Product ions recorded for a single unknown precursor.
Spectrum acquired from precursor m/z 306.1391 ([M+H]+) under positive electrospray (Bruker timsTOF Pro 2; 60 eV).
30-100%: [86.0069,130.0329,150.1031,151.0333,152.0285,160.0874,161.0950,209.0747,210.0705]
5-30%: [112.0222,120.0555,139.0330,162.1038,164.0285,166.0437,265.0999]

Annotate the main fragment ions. 265.0999 C11H15N5OS+, 151.0333 C7H7N2S+, 120.0555 C6H6N3+
From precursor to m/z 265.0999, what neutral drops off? C3H5
Formula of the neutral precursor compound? C14H19N5OS
Equivalents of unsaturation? 8
Identify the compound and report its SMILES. Cc1nc(N2CCOCC2)sc1-c1nnc2n1CCCC2
